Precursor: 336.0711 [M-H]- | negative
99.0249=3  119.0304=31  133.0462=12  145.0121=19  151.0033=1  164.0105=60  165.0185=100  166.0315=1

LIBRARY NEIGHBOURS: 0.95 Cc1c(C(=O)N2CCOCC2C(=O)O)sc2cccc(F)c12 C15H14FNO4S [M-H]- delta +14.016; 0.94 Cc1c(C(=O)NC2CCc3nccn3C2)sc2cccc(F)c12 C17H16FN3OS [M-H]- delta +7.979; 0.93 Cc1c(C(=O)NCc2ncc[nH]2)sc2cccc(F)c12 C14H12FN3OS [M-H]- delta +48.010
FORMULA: C16H16FNO4S
FRAGMENTS: 165.0185 C9H6FS-; 164.0105 C9H5FS-; 145.0121 C9H5S-
SMILES: Cc1c(C(=O)N2CCOC(CC(=O)O)C2)sc2ccc(F)cc12
INSTRUMENT: Bruker timsTOF Pro 2
COLLISION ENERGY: 60 eV
CCS: 178.9
